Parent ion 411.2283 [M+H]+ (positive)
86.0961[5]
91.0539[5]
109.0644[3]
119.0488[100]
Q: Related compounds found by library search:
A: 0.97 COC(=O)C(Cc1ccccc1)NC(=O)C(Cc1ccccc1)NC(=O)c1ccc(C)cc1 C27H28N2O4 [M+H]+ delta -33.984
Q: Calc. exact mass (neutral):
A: 410.2206
Q: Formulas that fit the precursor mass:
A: C16H32ClFN6O3 (+0.4 ppm), C19H33F3N2O2S (-1.1 ppm), C24H30N2O4 (+1.1 ppm), C17H27FN8O3 (+4.9 ppm), C16H35ClN6O2S (-5.0 ppm); 39 CHNOPSFCl formulas within 5 ppm
Q: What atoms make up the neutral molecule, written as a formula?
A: C24H30N2O4
Q: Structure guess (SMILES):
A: COC(=O)C(CC(C)C)NC(=O)C(Cc1ccccc1)NC(=O)c1ccc(C)cc1
Q: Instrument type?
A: Orbitrap ID-X
Q: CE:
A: 60% (normalized)
